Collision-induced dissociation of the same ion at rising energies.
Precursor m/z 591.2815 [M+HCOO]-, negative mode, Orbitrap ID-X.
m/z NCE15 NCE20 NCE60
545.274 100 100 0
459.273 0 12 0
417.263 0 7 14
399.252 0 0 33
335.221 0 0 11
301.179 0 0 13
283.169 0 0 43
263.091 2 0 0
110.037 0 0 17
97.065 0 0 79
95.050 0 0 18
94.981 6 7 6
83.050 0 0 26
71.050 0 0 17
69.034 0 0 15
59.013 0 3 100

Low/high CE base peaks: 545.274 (C30H41O9-) / 59.013 (C2H3O2-).
FORMULA	C30H42O9
CLASS	Lipids and lipid-like molecules > Prenol lipids > Triterpenoids
SMILES	CC(=O)OC1CC(OC(C)=O)C2(C)C(CC(O)C3(C)C2CCC2(C)C(C4=CC(=O)OC4O)CC4OC423)C1(C)C
